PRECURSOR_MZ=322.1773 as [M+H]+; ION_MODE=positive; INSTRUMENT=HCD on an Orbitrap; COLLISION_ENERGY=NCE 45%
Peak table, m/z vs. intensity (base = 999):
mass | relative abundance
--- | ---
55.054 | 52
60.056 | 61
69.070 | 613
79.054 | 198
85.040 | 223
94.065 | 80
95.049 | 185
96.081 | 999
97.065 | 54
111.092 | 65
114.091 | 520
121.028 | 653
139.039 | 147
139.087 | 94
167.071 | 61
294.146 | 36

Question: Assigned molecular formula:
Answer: C16H23N3O4
Question: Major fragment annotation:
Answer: 139.087 C7H11N2O+, 139.039 C7H7O3+, 121.028 C7H5O2+, 96.081 C6H10N+, 95.049 C6H7O+, 94.065 C6H8N+, 79.054 C6H7+, 69.070 C5H9+
Question: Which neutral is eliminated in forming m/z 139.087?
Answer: C9H13NO3
Question: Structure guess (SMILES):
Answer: CCOC(=O)c1ccc(OC(=O)CCCCCN=C(N)N)cc1
Question: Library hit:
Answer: gabexate
